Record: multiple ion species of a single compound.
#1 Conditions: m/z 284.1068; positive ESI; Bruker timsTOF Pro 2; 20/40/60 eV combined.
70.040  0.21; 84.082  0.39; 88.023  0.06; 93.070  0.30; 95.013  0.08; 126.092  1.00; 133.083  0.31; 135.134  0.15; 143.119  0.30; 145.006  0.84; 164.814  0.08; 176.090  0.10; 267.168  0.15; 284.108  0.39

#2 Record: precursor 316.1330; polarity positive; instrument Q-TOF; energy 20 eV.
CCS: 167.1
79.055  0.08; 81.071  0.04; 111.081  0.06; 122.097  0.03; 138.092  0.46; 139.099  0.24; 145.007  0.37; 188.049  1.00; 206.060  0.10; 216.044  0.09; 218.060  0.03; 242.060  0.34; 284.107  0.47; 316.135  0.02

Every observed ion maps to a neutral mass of 315.1257 from 284.1068 as [M+H-CH3OH]+; 315.1257 from 316.1330 as [M+H]+.
{"formula": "C13H21N3O4S", "fragments": "from the [M+H-CH3OH]+ precursor, 145.006 C4H5N2O2S+, 126.092 C7H12NO+, 93.070 C7H9+, 84.082 C5H10N+", "smiles": "COC1CCC2OCCN(S(=O)(=O)c3cnn(C)c3)C2C1"}
